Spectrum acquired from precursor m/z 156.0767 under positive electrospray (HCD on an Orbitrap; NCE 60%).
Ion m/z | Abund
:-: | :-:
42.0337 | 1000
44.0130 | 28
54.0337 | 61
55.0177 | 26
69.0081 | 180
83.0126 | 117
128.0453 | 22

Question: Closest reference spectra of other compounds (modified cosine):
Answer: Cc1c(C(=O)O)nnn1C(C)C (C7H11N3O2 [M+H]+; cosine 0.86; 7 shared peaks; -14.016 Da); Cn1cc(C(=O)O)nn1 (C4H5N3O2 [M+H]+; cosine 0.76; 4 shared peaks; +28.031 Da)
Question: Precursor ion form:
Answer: [M+H]+
Question: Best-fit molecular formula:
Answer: C6H9N3O2
Question: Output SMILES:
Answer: CCn1nnc(C)c1C(=O)O
Question: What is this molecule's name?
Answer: 1-ethyl-4-methyl-1H-1,2,3-triazole-5-carboxylic acid
